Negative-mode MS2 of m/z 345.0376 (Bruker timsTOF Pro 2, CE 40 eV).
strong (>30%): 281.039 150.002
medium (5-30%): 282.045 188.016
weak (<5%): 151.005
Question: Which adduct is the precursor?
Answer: [M-H]-
Question: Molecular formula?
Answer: C16H14N2O3S2
Question: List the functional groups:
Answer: amide; benzene ring; furan; thiazole
Question: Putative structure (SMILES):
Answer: CS(=O)Cc1cccc(NC(=O)c2csc(-c3ccoc3)n2)c1
